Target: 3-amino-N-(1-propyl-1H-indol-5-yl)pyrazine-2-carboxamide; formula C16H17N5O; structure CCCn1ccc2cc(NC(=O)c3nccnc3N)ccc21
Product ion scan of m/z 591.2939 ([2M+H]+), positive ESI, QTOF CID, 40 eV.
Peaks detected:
296.1517/100% C16H18N5O+; 278.1406/49% C16H16N5+; 201.1029/3% C12H13N2O+; 174.1152/3% C11H14N2+; 122.0337/16% C5H4N3O+
Collision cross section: 251.1
